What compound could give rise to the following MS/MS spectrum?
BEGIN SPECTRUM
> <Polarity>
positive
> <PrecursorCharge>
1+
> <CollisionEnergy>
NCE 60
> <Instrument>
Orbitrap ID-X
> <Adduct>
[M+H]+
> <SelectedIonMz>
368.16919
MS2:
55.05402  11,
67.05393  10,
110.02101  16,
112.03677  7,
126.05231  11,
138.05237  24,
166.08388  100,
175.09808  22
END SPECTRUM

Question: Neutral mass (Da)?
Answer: 367.1620
Question: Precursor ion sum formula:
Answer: C17H21F3N5O+
Question: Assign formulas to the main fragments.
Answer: 175.09808 C9H11N4+, 166.08388 C7H11F3N+, 138.05237 C5H7F3N+
Question: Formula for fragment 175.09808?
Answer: C9H11N4+
Question: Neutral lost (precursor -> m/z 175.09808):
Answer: C8H10F3NO
Question: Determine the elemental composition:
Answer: C17H20F3N5O
Question: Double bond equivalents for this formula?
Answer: 9
Question: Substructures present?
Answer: amide, tertiary amine, benzene ring, piperidine, trifluoromethyl
Question: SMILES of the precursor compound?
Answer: c1ccc(-c2ncn(C)n2)cc1NC(=O)C1CCCN(CC(F)(F)F)C1
